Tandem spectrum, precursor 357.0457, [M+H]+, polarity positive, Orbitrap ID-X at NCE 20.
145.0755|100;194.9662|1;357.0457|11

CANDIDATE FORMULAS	C18H13ClN2O2S (-0.6 ppm), C9H17N4O5PS2 (+1.8 ppm), C12H13F4N2O2PS (+3.6 ppm), C13H7F3N4O5 (+4.4 ppm); 74 CHNOPSFCl formulas within 5 ppm
FORMULA	C18H13ClN2O2S
FRAGMENTS	145.0755 C9H9N2+
GROUPS	ester; benzene ring; thiophene; imidazole; aryl chloride
NAME	(1-methyl-1H-benzimidazol-2-yl)methyl 3-chloro-1-benzothiophene-2-carboxylate
SMILES	Cn1c(COC(=O)c2sc3ccccc3c2Cl)nc2ccccc21
